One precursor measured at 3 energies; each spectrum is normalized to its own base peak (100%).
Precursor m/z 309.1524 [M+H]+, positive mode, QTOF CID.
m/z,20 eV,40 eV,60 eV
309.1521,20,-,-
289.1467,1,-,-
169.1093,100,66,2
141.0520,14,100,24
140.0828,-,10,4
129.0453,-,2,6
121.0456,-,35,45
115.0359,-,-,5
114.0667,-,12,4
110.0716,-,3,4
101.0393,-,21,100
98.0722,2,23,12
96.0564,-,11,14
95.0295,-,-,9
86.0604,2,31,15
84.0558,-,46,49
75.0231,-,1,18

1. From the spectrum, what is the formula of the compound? C15H18F2N4O
2. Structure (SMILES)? c1cc(C(C)N2CCOC(c3nncn3C)C2)c(F)cc1F
